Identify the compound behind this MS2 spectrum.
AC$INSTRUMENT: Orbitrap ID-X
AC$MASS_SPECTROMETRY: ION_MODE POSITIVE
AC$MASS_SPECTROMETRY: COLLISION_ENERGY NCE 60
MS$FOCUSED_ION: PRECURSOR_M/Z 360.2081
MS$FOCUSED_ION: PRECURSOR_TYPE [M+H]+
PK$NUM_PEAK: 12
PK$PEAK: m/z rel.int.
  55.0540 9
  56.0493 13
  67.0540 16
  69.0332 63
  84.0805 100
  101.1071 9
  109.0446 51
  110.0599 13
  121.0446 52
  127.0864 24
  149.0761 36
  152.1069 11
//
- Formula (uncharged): C20H26FN3O2
- SMILES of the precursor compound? C1(CNC(=O)NC2CCN(C(=O)C3CC3)CC2)(c2ccc(F)cc2)CC1
